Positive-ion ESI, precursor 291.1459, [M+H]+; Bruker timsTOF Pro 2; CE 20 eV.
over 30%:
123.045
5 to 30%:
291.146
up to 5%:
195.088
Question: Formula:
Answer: C14H18N4O3
Question: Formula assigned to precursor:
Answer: C14H19N4O3+
Question: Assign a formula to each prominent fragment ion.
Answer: 123.045 C7H7O2+
Question: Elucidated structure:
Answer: Cc1coc(C)c1C(=O)N1CCC(O)(Cn2ccnn2)C1
Question: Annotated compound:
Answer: 1-(2,4-dimethylfuran-3-carbonyl)-3-[(1H-1,2,3-triazol-1-yl)methyl]pyrrolidin-3-ol
